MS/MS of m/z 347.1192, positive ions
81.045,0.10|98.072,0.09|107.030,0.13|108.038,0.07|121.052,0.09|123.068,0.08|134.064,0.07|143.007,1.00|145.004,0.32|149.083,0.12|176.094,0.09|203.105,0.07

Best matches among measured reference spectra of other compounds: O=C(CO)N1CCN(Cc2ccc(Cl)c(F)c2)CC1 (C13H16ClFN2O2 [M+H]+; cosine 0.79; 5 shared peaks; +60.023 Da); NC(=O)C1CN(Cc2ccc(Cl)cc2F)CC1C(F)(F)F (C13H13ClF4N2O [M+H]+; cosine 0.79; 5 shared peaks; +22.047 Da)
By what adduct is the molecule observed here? [M+H]+
Formula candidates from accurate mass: C16H16ClFN6 (+3.0 ppm), C20H20ClFO2 (-4.8 ppm), C10H19N8O2PS (+8.7 ppm), C10H21Cl2FN6O2 (+9.3 ppm), C12H18F4N2O5 (-9.4 ppm); 89 CHNOPSFCl formulas within 10 ppm
Which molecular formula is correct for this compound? C16H16ClFN6
Determine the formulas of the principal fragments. 143.007 C7H5ClF+, 107.030 C7H4F+, 81.045 C4H5N2+
SMILES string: Cc1cc(N)n(-c2cc(N(C)Cc3c(F)cccc3Cl)ncn2)n1
Instrument: Bruker timsTOF Pro 2
Energy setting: 60 eV
CCS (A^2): 177.7
